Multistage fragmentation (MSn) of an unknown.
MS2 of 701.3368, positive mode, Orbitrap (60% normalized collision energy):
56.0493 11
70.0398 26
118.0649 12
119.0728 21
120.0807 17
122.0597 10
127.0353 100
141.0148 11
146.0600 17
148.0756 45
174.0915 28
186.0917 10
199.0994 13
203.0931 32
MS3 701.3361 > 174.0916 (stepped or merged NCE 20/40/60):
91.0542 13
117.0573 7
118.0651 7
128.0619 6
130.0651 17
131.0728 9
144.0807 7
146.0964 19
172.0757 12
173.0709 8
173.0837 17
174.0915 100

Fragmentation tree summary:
C37H43F2N8O4+ -(C26H31F2N7O3)-> C11H12NO+
Adduct: [M+H]+
Formula: C37H42F2N8O4
Class: Diazinanes / Piperazines
Name: Posaconazole
Smiles: CCC(C(C)O)n1ncn(-c2ccc(N3CCN(c4ccc(OCC5COC(Cn6cncn6)(c6ccc(F)cc6F)C5)cc4)CC3)cc2)c1=O
